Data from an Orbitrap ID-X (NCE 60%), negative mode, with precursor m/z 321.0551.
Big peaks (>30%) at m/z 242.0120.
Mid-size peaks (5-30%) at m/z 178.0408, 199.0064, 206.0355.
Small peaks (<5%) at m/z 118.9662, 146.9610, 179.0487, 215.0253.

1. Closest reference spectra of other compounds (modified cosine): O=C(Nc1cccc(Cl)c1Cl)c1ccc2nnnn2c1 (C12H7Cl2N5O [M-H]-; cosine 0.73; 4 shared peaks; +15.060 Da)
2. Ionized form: [M-H]-
3. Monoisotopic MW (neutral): 322.0621
4. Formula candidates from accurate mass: C17H11ClN4O (+0.7 ppm), C9H12ClF5N4O (+1.2 ppm), C9H17F2O8P (-1.7 ppm); 51 CHNOPSFCl formulas within 5 ppm
5. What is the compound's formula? C17H11ClN4O
6. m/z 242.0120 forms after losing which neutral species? C5H5N
7. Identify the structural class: Organoheterocyclic compounds > Indoles and derivatives > Pyridoindoles
8. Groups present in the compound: amide; benzene ring; pyridine; indole; aryl chloride
9. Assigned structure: O=C(Nc1cc(Cl)cc2c1[nH]c1cnccc12)c1cccnc1
